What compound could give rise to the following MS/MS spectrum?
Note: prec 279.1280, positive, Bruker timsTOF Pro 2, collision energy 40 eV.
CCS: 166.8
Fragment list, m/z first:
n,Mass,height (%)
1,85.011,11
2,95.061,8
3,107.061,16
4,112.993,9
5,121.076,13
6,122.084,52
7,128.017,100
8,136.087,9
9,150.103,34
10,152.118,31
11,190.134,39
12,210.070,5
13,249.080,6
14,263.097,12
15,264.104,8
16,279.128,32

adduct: [M+H]+
formula: C13H18N4OS
groups: methoxy, aniline nitrogen, pyrimidine
smiles: COc1cc(CN(C)c2ccnc(C(C)C)n2)sn1
